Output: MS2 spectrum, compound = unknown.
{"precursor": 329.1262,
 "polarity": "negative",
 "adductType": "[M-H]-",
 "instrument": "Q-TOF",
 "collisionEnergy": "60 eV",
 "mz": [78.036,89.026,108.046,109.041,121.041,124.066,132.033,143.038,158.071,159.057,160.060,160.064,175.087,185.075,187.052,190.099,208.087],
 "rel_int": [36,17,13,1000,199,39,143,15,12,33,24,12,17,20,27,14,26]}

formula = C16H18N4O4
smiles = CC(C)C(NC(=O)c1ccc(C(=O)O)cn1)c1nc(C2CC2)no1
name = 6-{[1-(3-cyclopropyl-1,2,4-oxadiazol-5-yl)-2-methylpropyl]carbamoyl}pyridine-3-carboxylic acid
